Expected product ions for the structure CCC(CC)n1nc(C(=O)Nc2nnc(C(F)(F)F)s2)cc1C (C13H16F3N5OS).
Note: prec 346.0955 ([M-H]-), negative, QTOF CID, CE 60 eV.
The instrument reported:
81.046=69(C4H5N2-) 106.041=5(C5H4N3-) 109.001=12 149.047=100 151.124=10(C9H15N2-) 161.046=5 167.985=12(C3HF3N3S-) 219.125=23
